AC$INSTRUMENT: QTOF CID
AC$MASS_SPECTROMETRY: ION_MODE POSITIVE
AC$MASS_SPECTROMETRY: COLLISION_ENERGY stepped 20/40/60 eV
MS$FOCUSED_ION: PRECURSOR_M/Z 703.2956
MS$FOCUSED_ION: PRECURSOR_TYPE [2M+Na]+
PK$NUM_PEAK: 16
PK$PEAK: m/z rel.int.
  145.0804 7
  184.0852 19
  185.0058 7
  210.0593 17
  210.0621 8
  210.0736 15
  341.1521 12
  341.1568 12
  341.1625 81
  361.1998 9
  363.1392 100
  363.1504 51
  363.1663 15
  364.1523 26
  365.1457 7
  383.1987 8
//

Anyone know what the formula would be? C18H20N4O3. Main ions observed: 184.0852 C9H11N3Na+. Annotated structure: COC(=O)c1c(C)[nH]c(C(=O)NCc2nc3ccccc3n2C)c1C.
